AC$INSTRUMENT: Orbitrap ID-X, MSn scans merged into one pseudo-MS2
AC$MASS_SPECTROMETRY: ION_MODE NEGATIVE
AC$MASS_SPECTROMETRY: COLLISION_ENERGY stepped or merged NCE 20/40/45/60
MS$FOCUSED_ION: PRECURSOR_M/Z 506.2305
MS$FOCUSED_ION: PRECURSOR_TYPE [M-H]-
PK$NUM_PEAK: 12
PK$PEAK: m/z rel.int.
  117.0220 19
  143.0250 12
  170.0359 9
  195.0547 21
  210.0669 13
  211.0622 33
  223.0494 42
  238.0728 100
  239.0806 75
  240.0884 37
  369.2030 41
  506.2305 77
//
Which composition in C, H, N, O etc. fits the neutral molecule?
C26H30FN7O3
Resolved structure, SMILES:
CCN(CCO)CCCOc1ccc2c(Nc3cc(CC(=O)Nc4cccc(F)c4)[nH]n3)ncnc2c1
Identified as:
barasertib-HQPA
